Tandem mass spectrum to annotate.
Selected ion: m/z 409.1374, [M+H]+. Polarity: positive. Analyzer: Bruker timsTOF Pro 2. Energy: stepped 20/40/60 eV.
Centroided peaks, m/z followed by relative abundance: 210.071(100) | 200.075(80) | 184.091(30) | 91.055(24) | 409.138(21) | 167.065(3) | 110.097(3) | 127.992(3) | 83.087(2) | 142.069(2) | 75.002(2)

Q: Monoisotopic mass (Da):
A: 408.1290
Q: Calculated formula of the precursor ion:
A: C18H25N4O3S2+
Q: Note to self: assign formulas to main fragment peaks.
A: 210.071 C9H12N3OS+, 200.075 C9H14NO2S+, 184.091 C8H14N3S+, 167.065 C8H11N2S+, 91.055 C7H7+
Q: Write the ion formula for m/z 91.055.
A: C7H7+
Q: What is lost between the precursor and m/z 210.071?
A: C9H13NO2S
Q: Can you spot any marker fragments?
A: 91.055 = benzyl/tropylium
Q: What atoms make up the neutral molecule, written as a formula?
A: C18H24N4O3S2
Q: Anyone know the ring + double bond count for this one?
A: 9
Q: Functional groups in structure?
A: urea; benzene ring
Q: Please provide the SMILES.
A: C1(c2nnc(NC(=O)NCCS(=O)(=O)Cc3ccccc3)s2)CCCCC1
